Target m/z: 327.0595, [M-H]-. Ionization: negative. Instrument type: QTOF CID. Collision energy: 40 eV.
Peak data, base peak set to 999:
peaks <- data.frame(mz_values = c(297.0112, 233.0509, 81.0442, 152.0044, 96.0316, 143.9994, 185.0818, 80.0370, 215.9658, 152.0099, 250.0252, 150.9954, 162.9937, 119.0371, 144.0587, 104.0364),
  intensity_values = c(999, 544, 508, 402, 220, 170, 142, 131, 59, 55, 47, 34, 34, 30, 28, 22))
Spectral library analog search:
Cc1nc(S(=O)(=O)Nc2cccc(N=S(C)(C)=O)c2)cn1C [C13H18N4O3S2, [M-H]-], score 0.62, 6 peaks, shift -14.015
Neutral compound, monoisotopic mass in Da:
328.0664
State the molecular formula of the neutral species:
C12H16N4O3S2
Which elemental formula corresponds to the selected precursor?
C12H15N4O3S2-
Peak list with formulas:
297.0112 C10H9N4O3S2-; 143.9994 C4H4N2O2S-; 81.0442 C4H5N2-
What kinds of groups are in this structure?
aniline nitrogen; sulfonamide; benzene ring; imidazole
SMILES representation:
Cc1ncc(S(=O)(=O)Nc2cccc(N=S(C)(C)=O)c2)[nH]1
Name:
N-(3-{[dimethyl(oxo)-lambda6-sulfanylidene]amino}phenyl)-2-methyl-1H-imidazole-5-sulfonamide
